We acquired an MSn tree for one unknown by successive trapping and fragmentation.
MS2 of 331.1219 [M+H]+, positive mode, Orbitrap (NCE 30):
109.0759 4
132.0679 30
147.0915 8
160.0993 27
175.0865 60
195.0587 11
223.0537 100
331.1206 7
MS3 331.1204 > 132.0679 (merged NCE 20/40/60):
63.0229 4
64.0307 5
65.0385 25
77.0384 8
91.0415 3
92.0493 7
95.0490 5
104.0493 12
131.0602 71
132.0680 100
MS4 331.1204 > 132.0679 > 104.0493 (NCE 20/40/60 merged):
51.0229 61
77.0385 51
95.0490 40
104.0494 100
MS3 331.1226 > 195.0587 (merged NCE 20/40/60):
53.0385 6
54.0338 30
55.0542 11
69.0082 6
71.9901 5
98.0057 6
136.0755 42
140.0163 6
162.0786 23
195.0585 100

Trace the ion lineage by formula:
C16H19N4O2S+ -(C8H11N2O2S)-> C8H8N2+ -(CH2N)-> C7H6N+
C16H19N4O2S+ -(C7H8N2O)-> C9H11N2OS+
Q: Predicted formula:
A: C16H18N4O2S
Q: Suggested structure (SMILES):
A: Cc1nc2n(c(=O)c1C)C(CC(=O)NCc1ccccn1)CS2
